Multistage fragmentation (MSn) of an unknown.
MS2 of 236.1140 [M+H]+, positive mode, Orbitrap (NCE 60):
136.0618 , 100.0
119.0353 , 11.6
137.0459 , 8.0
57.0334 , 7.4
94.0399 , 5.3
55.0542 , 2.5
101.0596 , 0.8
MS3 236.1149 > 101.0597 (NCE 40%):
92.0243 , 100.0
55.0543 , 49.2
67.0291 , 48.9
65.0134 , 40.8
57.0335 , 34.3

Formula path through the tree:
C10H14N5O2+ -(C5H5N5)-> C5H9O2+
So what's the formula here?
C10H13N5O2
Top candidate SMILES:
CC1OC(n2cnc3c(N)ncnc32)CC1O
What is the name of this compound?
2',5'-Dideoxyadenosine
